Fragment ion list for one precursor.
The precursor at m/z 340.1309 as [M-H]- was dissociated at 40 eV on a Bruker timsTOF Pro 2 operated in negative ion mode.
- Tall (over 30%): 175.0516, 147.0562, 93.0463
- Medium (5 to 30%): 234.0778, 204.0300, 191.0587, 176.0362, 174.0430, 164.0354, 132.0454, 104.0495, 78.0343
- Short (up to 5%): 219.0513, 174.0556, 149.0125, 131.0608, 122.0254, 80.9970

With [M-H]- as the ion type, we get M = 340.1309 + 1.0073 = 341.1382.
We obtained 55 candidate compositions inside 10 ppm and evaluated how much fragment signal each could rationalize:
C11H19N9O2S -0.2 ppm, 100%
C15H20FN3O5 -1.5 ppm, 100%
C18H19N3O4 +1.8 ppm, 100%
Candidate C18H19N3O4 preferred (+1.8 ppm, RDBE 11); candidates such as C11H19N9O2S achieve the same coverage only with more heteroatom kinds.
Going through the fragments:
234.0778 C12H12NO4-, loss of C6H6N2
191.0587 C10H9NO3-, loss of C8H9N2O
176.0362 C9H6NO3-, loss of C9H12N2O
175.0516 C9H7N2O2-, loss of C9H11NO2
164.0354 C8H6NO3-, loss of C10H12N2O
147.0562 C8H7N2O-, loss of C10H11NO3
132.0454 C8H6NO-, loss of C10H12N2O3
104.0495 C7H6N-, loss of C11H12N2O4
93.0463 C5H5N2-, loss of C13H13NO4
The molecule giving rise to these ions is COc1ccc(N2CC(C(=O)Nc3ccncc3)CC2=O)c(OC)c1 (C18H19N3O4).
